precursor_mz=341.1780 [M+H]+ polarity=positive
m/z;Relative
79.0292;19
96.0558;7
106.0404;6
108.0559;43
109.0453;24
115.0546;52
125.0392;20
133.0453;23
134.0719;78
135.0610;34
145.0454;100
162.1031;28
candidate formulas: C21H25ClN2 (+0.3 ppm), C19H21FN4O (+2.3 ppm), C14H24N6O2S (+7.6 ppm), C17H31Cl2FO (-8.5 ppm); 42 CHNOPSFCl formulas within 10 ppm
formula: C19H21FN4O
fragments: 145.0454 C10H6F+, 135.0610 C9H8F+, 133.0453 C9H6F+, 115.0546 C9H7+, 109.0453 C7H6F+, 108.0559 C5H6N3+, 96.0558 C4H6N3+, 79.0292 C4H3N2+
smiles: C1(NC(=O)C2CC2c2ccc(F)cc2)CCCN(c2ncccn2)C1
instrument: Bruker timsTOF Pro 2
collision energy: 60 eV
ccs: 184.6
